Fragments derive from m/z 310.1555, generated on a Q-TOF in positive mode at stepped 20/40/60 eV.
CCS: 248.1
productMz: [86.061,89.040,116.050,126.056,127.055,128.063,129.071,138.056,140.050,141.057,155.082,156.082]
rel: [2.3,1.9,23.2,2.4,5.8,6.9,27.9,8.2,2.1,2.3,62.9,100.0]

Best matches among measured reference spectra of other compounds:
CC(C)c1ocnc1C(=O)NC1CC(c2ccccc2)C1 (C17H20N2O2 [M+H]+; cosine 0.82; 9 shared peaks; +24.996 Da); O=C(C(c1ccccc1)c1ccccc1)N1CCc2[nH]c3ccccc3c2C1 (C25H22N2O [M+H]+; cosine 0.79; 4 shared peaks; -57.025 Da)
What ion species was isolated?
[M+H]+
Identify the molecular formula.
C18H19N3O2
Unsaturation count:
11
Proposed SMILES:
N#Cc1ccc2c(c1)CCCC2NCc1noc2c1COCC2
